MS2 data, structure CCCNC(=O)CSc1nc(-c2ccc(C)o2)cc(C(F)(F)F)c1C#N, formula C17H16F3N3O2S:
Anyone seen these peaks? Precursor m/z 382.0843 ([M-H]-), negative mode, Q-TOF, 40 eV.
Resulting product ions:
>30% | 253.0056; 254.0137; 262.0021; 281.0005; 282.0078
5-30% | 201.9821; 202.9899; 214.0002; 222.0412; 227.9978; 234.0068; 241.9945; 248.0201; 249.0282; 260.9945; 308.1017
CCS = 181.9
